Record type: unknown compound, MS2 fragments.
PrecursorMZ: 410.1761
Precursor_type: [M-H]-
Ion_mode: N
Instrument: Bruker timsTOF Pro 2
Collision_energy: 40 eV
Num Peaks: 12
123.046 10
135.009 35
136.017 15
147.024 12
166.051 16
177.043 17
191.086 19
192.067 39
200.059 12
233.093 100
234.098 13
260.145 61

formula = C19H29N3O5S
groups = amide; phenol; methoxy; sulfonamide; benzene ring; piperazine
smiles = N1(S(=O)(=O)N(C)C2CCCCC2)CCN(C(=O)c2ccc(OC)cc2O)CC1
